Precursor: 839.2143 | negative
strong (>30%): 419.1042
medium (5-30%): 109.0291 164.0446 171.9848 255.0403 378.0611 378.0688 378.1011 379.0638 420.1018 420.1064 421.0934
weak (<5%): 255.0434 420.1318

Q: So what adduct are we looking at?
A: [2M-H]-
Q: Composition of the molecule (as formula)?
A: C18H20N4O6S
Q: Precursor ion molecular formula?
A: C36H39N8O12S2-
Q: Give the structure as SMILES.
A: O=C(c1ccc(=O)[nH]n1)N1CCN(S(=O)(=O)c2ccc3c(c2)OCCCO3)CC1
Q: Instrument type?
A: Bruker timsTOF Pro 2
Q: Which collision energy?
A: 60 eV
Q: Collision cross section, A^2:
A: 258.6
